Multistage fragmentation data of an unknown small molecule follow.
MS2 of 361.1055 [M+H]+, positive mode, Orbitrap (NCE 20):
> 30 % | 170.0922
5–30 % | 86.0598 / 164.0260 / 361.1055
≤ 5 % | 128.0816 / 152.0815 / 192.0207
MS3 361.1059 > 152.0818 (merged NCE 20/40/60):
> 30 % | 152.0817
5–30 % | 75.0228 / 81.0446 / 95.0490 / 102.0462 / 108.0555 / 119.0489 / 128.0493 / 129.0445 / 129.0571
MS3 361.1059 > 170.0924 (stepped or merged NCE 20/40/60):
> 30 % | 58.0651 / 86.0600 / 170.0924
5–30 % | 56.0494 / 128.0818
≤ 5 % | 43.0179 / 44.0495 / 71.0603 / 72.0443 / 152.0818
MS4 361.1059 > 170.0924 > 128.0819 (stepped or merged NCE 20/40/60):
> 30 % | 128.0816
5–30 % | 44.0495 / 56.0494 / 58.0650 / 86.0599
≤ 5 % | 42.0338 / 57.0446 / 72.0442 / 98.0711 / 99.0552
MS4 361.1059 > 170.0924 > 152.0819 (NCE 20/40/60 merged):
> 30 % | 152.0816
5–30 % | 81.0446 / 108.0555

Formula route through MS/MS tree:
C17H18ClN4O3+ -(C10H8ClNO2)-> C7H10N3O+
C17H18ClN4O3+ -(C10H6ClNO)-> C7H12N3O2+ -(C2H2O)-> C5H10N3O+
C17H18ClN4O3+ -(C10H6ClNO)-> C7H12N3O2+ -(H2O)-> C7H10N3O+
Top-ranked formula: C17H17ClN4O3. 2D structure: c12cc(Cl)ccc1[nH]cc2CC(=O)N1CCOC(c2noc(C)n2)C1.
